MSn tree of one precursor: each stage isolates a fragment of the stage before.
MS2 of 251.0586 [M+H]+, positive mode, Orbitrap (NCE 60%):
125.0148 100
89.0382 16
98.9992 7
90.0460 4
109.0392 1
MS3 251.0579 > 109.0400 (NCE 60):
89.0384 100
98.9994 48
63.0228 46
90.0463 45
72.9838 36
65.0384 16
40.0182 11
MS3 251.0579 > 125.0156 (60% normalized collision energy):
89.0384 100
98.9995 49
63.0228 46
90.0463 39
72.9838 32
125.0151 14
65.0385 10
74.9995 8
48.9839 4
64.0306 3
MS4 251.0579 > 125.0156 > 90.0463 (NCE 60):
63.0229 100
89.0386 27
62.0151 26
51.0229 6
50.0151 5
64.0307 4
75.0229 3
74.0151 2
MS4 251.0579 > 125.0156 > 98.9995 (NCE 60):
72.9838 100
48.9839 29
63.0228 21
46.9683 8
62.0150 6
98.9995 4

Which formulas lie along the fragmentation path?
C12H12ClN2O2+ -(C7H7ClO)-> C5H5N2O+
C12H12ClN2O2+ -(C5H6N2O2)-> C7H6Cl+ -(Cl)-> C7H6+
C12H12ClN2O2+ -(C5H6N2O2)-> C7H6Cl+ -(C2H2)-> C5H4Cl+
- Determine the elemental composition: C12H11ClN2O2
- Structure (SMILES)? Cc1nn(Cc2cccc(Cl)c2)cc1C(=O)O
